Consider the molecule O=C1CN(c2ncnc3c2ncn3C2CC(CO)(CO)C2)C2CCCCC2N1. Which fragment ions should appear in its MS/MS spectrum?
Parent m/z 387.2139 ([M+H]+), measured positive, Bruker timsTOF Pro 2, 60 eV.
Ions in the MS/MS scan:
# mass	RA	ion
81.0711	0.06	C6H9+
98.0974	0.11	C6H12N+
110.0974	0.06	C7H12N+
119.0358	0.05	C5H3N4+
136.0625	0.28	C5H6N5+
148.0627	1.00	C6H6N5+
174.0781	0.06	C8H8N5+
176.0572	0.07	C7H6N5O+
216.1249	0.42	C11H14N5+
228.1247	0.06	C12H14N5+
245.1516	0.05	C12H17N6+
273.1466	0.30	C13H17N6O+
CCS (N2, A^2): 199.8
